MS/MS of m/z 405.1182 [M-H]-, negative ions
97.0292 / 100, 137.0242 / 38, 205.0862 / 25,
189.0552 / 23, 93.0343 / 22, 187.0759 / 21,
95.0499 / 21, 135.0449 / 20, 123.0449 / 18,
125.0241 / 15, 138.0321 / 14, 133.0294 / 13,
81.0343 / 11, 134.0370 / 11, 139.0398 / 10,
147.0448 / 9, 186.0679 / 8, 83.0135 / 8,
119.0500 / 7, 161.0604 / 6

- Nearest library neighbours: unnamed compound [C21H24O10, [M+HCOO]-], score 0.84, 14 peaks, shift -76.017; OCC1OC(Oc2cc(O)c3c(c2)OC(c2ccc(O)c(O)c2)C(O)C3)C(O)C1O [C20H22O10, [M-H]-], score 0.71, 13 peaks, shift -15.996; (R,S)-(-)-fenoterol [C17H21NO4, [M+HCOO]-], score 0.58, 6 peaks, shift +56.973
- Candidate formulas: C20H22O9 (-2.2 ppm), C11H24FN4O9P (-2.5 ppm), C11H16F2N10O5 (-4.5 ppm); 92 CHNOPSFCl formulas within 5 ppm
- Elemental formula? C20H22O9
- Which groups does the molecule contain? phenol; alcohol; benzene ring
- Identify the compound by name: 3,5-Dihydroxy-2-(4-hydroxyphenyl)-3,4-dihydro-2H-chromen-7-yl pentofuranoside
- Structure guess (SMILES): OCC1OC(Oc2cc(O)c3c(c2)OC(c2ccc(O)cc2)C(O)C3)C(O)C1O
- Instrument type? Orbitrap ID-X
- CE: NCE 60
